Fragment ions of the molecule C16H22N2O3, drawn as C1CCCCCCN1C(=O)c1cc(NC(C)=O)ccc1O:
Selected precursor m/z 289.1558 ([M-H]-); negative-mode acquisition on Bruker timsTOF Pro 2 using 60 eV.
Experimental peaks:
78.0354,6; 106.0303,9; 107.0384,100; 120.0450,6; 121.0526,5; 134.0249,37; 149.0478,10; 150.0569,18.
